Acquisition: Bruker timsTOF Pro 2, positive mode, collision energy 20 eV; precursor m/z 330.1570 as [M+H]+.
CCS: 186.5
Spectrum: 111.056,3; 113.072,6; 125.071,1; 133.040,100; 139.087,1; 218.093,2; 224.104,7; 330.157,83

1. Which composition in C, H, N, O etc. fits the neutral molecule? C16H19N5O3
2. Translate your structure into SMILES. CCn1cc(OC2CN(C(=O)c3ccc(C#N)n3C)CC2O)cn1
